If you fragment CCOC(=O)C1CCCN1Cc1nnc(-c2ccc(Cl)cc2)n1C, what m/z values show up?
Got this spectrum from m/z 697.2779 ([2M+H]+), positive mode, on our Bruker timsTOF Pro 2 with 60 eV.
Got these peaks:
84.0810:4 128.0694:4 128.1075:15 156.1027:100 206.0484:7 349.1422:20
